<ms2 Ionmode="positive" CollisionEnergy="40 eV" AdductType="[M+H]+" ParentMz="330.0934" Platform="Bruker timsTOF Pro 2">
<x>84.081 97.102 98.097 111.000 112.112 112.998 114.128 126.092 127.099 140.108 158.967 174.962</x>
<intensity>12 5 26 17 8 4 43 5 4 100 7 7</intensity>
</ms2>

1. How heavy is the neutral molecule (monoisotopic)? 329.0852
2. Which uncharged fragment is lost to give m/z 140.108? C7H7ClO2S
3. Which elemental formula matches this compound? C15H20ClNO3S
4. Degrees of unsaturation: 6
5. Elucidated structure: CC1CC(C)CN(C(=O)CS(=O)(=O)c2cccc(Cl)c2)C1
